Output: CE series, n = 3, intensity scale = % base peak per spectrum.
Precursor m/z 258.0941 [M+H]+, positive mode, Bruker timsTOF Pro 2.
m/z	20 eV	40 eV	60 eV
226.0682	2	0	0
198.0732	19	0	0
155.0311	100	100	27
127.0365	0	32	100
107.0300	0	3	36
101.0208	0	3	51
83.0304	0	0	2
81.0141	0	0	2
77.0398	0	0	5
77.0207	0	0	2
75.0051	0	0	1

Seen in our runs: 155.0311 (C8H5F2O+) tops the low-energy scan, 127.0365 (C7H5F2+) tops the high-energy scan.
Assign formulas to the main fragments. 198.0732 C10H10F2NO+; 155.0311 C8H5F2O+; 127.0365 C7H5F2+
What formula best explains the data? C12H13F2NO3
Enter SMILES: COC(=O)C(C)NC(=O)c1cc(C)c(F)cc1F
